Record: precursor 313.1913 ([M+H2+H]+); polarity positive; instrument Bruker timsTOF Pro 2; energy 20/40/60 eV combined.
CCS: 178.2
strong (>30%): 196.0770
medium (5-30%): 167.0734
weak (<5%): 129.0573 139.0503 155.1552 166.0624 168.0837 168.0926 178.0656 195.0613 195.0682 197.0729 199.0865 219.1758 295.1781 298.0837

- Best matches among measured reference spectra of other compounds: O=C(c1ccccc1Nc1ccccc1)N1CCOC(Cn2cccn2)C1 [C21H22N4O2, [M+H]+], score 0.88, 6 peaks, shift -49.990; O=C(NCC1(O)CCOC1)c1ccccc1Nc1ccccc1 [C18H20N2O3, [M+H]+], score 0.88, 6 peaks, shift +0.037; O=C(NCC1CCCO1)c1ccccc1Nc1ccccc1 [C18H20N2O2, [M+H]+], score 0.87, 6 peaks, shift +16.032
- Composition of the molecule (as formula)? C19H22N2O2
- Assign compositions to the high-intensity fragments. 196.0770 C13H10NO+; 178.0656 C13H8N+; 167.0734 C12H9N+
- Chemical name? N-[1-(oxolan-2-yl)ethyl]-2-(phenylamino)benzamide
- Identify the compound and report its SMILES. CC(NC(=O)c1ccccc1Nc1ccccc1)C1CCCO1
